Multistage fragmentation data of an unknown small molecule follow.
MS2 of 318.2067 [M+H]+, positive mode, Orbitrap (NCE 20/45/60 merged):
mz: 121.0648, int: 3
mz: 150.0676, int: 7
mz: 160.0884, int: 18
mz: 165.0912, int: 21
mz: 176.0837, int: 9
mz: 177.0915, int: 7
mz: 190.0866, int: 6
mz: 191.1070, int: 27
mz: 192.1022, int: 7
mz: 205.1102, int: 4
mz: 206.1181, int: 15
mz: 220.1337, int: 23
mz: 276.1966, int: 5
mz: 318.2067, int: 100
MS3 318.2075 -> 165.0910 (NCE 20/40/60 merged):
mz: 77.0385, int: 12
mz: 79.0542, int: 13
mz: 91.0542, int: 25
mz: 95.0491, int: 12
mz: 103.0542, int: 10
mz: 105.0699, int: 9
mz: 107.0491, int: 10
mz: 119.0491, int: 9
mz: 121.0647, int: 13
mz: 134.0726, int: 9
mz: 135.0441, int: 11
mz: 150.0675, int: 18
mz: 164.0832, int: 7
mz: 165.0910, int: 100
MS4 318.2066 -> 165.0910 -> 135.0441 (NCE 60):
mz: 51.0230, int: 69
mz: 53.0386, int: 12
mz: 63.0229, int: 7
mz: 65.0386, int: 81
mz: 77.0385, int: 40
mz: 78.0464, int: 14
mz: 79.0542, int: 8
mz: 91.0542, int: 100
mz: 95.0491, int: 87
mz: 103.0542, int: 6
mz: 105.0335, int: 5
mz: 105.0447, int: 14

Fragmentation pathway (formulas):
C19H28NO3+ -(C9H15NO)-> C10H13O2+ -(C2H6)-> C8H7O2+
Neutral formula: C19H27NO3. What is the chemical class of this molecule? Organoheterocyclic compounds > Tetrahydroisoquinolines. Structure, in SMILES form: COc1cc2c(cc1OC)C1CC(=O)C(CC(C)C)CN1CC2.
